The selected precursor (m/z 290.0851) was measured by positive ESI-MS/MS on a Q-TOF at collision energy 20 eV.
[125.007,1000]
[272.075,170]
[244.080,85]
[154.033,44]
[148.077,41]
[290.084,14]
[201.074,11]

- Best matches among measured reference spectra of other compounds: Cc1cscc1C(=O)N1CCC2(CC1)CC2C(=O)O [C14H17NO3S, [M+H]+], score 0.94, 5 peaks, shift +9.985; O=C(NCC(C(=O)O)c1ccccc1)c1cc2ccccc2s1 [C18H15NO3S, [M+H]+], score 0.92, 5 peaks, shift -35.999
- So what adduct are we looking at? [M+H]+
- Formulas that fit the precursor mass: C15H15NO3S (+1.9 ppm), C16H8FN5 (+5.0 ppm), C9H17F2NO5S (-6.0 ppm), C8H12FN7O2S (+7.3 ppm), C15H12FNO4 (+9.6 ppm); 36 CHNOPSFCl formulas within 10 ppm
- Provide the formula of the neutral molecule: C15H15NO3S
- What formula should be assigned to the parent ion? C15H16NO3S+
- SMILES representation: Cc1cscc1C(=O)NCC(C(=O)O)c1ccccc1
